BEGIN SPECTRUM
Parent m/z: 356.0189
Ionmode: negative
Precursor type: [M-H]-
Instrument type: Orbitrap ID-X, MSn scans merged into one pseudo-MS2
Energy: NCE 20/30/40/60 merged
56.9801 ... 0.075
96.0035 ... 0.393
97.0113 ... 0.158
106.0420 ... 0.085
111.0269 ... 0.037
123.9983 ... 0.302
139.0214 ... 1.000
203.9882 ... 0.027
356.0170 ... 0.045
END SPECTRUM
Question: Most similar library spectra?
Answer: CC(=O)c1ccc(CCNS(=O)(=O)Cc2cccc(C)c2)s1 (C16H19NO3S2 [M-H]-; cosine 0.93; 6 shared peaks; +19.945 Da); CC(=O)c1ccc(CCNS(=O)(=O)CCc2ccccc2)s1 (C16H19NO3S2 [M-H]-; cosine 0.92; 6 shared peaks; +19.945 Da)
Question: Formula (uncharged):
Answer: C15H16ClNO3S2
Question: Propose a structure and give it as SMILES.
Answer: CC(=O)c1ccc(CCNS(=O)(=O)c2cccc(Cl)c2C)s1
